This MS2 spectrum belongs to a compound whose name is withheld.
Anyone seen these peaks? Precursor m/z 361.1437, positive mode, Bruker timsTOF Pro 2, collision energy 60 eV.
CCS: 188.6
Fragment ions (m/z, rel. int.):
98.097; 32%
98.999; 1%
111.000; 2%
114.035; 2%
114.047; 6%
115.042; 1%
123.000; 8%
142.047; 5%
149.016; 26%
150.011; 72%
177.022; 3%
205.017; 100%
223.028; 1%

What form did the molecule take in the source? [M+H]+. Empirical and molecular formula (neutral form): C18H21ClN4O2. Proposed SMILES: CC(=O)N1CCC(CNC(=O)c2cc(-c3ccccc3Cl)[nH]n2)CC1. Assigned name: N-[(1-acetylpiperidin-4-yl)methyl]-5-(2-chlorophenyl)-1H-pyrazole-3-carboxamide.
